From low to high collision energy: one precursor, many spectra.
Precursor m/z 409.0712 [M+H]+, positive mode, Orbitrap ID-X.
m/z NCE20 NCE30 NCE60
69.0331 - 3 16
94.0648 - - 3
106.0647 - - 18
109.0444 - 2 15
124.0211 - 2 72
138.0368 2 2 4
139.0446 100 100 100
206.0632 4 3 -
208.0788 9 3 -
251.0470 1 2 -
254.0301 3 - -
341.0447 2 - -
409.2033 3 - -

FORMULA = C18H20N2O3S3
SMILES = C1CN(C(=O)C2CC2)Cc2cc(S(=O)(=O)Nc3ccccc3SC)sc21
NAME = 5-CYCLOPROPANECARBONYL-N-[2-(METHYLSULFANYL)PHENYL]-4H,5H,6H,7H-THIENO[3,2-C]PYRIDINE-2-SULFONAMIDE
